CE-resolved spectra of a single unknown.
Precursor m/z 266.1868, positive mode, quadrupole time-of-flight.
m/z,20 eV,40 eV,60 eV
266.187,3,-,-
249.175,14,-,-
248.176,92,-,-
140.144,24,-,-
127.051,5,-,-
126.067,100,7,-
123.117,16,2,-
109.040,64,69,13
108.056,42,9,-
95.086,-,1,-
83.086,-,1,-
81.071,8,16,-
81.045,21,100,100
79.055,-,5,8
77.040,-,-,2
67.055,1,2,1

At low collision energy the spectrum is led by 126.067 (C5H8N3O+); at high energy, 81.045 (C4H5N2+) takes over.
ADDUCT	[M+H]+
FRAGMENTS	248.176 C14H22N3O+, 140.144 C9H18N+, 126.067 C5H8N3O+, 123.117 C9H15+, 109.040 C5H5N2O+, 108.056 C5H6N3+, 81.071 C6H9+, 81.045 C4H5N2+
FORMULA	C14H23N3O2
SMILES	CC(CO)(NC(=O)Cc1ccn[nH]1)C1CCCCC1
NAME	N-(2-cyclohexyl-1-hydroxypropan-2-yl)-2-(1H-pyrazol-5-yl)acetamide
